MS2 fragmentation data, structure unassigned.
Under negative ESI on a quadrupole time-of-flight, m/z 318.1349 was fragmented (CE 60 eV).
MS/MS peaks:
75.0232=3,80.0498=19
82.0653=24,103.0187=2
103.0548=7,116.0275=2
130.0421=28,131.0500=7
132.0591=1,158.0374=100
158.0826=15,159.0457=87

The [M-H]- assignment implies a neutral mass of 318.1349 + 1.0073 = 319.1422 Da.
Filtering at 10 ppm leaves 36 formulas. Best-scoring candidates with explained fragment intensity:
C17H21NO5 +0.6 ppm, 100%
C10H19ClFN9 -4.5 ppm, 95%
C15H18FN5O2 -7.1 ppm, 100%
C13H17N7O3 +9.1 ppm, 100%
C11H19F2N7S +9.7 ppm, 99%
Fragment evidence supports C17H21NO5 and C13H17N7O3 equally; accepted formula C17H21NO5 at +0.6 ppm with RDBE 8.
Breaking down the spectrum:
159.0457 C10H7O2-, loss of C7H13NO3
158.0374 C10H6O2-, loss of C7H14NO3
130.0421 C9H6O-, loss of C8H14NO4
82.0653 C5H8N-, loss of C12H12O5
80.0498 C5H6N-, loss of C12H14O5
Observed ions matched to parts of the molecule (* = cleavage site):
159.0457 *C(=O)Cc1ccc2c(c1)CCO2
All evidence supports C17H21NO5 with the connectivity COCC1(C(=O)O)CCCN1C(=O)Cc1ccc2c(c1)CCO2.
